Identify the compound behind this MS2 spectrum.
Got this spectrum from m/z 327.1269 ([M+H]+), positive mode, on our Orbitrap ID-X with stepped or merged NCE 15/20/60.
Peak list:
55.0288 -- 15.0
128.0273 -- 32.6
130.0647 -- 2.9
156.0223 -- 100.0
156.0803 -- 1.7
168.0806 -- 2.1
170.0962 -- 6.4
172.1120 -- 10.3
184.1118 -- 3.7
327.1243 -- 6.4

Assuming [M+H]+, subtracting the adduct gives 327.1269 - 1.0073 = 326.1196 Da for the neutral.
Formula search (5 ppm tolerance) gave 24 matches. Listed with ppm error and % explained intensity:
C15H20FN2O3P +0.2 ppm, 100%
C16H20ClFN2O2 -0.3 ppm, 99%
C17H18N4OS -1.6 ppm, 100%
C12H21F2N2O4P -3.3 ppm, 87%
C13H21ClF2N2O3 -3.8 ppm, 85%
Tie-break: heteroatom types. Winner C17H18N4OS (-1.6 ppm, RDBE 11); runner-up C15H20FN2O3P needs more element kinds.
With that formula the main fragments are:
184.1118 C13H14N+, loss of C4H5N3OS
172.1120 C12H14N+, loss of C5H5N3OS
170.0962 C12H12N+, loss of C5H7N3OS
156.0223 C5H6N3OS+, loss of C12H13N
128.0273 C4H6N3S+, loss of C13H13NO
Fragment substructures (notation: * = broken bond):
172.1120 *n1c2c(c3ccccc31)CCCC2
170.0962 *n1c2c(c3ccccc31)CCCC2
156.0223 *C(=O)CSc1nncn1C
128.0273 *CSc1nncn1C
Verdict: Cn1cnnc1SCC(=O)n1c2c(c3ccccc31)CCCC2 (formula C17H18N4OS).
